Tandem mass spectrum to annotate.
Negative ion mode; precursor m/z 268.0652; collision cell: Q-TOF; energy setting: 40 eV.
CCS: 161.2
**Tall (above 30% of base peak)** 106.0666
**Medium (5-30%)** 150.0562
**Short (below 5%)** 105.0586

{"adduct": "[M-H]-", "formula": "C12H15NO4S", "smiles": "C=CCCS(=O)(=O)Nc1cc(C)cc(C(=O)O)c1"}
